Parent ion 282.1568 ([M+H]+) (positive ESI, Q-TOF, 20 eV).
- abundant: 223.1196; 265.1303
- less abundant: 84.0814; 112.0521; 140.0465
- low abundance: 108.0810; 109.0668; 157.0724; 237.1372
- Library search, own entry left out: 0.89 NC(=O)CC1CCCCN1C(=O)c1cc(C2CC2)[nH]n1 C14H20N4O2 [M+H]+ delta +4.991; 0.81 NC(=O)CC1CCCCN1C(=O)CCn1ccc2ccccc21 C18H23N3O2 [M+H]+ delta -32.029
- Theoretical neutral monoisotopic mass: 281.1488
- Which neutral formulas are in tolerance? C12H19N5O3 (+2.6 ppm), C10H21F2N5S (+3.4 ppm), C11H23NO7 (+7.4 ppm); 12 CHNOPSFCl formulas within 10 ppm
- Which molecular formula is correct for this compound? C12H19N5O3
- Main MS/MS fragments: 265.1303 C12H17N4O3+; 223.1196 C10H15N4O2+; 140.0465 C5H6N3O2+; 112.0521 C4H6N3O+; 108.0810 C7H10N+; 84.0814 C5H10N+
- Losses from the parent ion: H3N (ammonia) to 265.1303
- Functional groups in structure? amide, piperidine
- Elucidated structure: Cn1cnn(CC(=O)N2CCCCC2CC(N)=O)c1=O
